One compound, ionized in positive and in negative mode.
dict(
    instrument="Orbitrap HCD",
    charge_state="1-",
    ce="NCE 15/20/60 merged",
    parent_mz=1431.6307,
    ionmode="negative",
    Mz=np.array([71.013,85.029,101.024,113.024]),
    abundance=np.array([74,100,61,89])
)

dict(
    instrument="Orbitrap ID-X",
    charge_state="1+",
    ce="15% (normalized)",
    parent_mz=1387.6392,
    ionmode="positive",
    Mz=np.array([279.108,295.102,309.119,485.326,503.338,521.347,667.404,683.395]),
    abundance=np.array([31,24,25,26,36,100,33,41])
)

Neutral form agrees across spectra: 1386.6325 from 1431.6307 as [M+HCOO]-; 1386.6319 from 1387.6392 as [M+H]+.
Formula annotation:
C63H102O33
Dominant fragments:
from the [M+H]+ precursor, 309.119 C12H21O9+, 295.102 C11H19O9+, 279.108 C11H19O8+
Compound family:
Prenol lipids
Annotated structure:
CC1OC(OC2C(OC(=O)C34CCC(C)(C)CC3C3=CCC5C6(C)CC(O)C(OC7OC(COC8OC(CO)C(O)C(O)C8O)C(O)C(O)C7O)C(CO)(CO)C6CCC5(C)C3(C)CC4O)OCC(O)C2O)C(O)C(O)C1OC1OCC(O)C(OC2OCC(O)(CO)C2O)C1O
Name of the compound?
platycodin D3
Most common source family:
Campanulaceae
